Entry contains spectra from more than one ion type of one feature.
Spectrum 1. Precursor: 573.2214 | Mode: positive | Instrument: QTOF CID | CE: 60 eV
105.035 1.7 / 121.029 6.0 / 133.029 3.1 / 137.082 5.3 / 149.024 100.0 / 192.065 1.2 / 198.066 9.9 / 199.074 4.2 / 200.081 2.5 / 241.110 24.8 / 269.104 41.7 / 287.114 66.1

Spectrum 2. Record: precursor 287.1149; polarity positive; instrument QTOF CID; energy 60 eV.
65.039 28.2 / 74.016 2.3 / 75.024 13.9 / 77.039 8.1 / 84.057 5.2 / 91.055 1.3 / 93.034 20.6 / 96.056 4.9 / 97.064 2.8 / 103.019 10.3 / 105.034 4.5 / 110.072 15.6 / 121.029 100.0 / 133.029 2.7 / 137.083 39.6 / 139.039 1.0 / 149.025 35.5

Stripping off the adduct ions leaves 286.1071 from 573.2214 as [2M+H]+; 286.1076 from 287.1149 as [M+H]+.
1. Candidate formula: C14H14N4O3
2. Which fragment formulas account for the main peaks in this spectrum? from the [2M+H]+ precursor, 287.114 C14H15N4O3+; 269.104 C14H13N4O2+; 241.110 C13H13N4O+; 198.066 C11H8N3O+; 149.024 C8H5O3+
3. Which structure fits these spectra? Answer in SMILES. Cc1nnc2n1CCN(C(=O)c1cccc(C(=O)O)c1)C2
